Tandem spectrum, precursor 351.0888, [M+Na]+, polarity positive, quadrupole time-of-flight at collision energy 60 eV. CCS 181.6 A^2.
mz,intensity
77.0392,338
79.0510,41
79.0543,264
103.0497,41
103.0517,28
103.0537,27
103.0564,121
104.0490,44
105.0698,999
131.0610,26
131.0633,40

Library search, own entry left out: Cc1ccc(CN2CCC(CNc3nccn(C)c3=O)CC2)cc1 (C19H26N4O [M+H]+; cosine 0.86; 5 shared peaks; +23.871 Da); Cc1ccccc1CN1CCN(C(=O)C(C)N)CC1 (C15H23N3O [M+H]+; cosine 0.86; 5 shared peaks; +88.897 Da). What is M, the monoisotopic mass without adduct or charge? 328.0994. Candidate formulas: C16H16N4O2S (+0.6 ppm), C8H17F5N4O2S (+1.0 ppm), C12H24O6S2 (-5.6 ppm), C10H18ClF5N2O2 (+5.7 ppm), C11H14ClFN8O (+10.0 ppm); 69 CHNOPSFCl formulas within 10 ppm. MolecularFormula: C16H16N4O2S. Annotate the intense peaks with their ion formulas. 105.0698 C8H9+, 79.0543 C6H7+, 77.0392 C6H5+. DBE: 11. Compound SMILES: Cc1ccc(CS(=O)(=O)Cc2nnnn2-c2ccccc2)cc1.
